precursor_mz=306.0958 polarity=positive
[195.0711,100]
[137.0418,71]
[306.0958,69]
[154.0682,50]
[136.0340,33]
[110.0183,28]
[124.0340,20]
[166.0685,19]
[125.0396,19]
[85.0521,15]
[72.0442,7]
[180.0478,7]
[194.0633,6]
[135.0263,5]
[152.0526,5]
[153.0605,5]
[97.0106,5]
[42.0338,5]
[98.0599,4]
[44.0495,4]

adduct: [M+H]+
formula: C16H16FNO2S
fragments: 195.0711 C10H13NOS+, 166.0685 C9H12NS+, 154.0682 C8H12NS+, 137.0418 C8H9S+, 136.0340 C8H8S+, 125.0396 C7H6FO+, 124.0340 C7H8S+, 110.0183 C6H6S+
smiles: O=C(COc1ccc(F)cc1)N1CCC(c2ccsc2)C1
instrument: Orbitrap ID-X
collision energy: NCE 30
